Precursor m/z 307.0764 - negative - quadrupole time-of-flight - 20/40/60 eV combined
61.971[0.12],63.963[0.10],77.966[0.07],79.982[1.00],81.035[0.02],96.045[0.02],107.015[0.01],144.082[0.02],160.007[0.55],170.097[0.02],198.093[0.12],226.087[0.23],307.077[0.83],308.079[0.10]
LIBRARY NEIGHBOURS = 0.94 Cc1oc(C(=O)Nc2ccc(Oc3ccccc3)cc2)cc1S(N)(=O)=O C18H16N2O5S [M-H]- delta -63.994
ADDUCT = [M-H]-
FORMULA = C14H16N2O4S
PRECURSOR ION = C14H15N2O4S-
SMILES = S(N)(=O)(=O)c1cc(C(=O)Nc2ccc(CC)cc2)oc1C
NAME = N-(4-ethylphenyl)-5-methyl-4-sulfamoylfuran-2-carboxamide
